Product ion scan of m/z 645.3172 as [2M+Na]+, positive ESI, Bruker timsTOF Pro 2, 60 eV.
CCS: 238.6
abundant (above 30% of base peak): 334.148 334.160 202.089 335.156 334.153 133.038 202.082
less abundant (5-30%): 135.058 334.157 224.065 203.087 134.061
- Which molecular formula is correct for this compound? C18H21N3O2
- Which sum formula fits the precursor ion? C36H42N6NaO4+
- What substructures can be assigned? amide; benzene ring
- SMILES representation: CN(C(=O)C1CC1)c1ccccc1-c1nc(C2CCCC2)no1
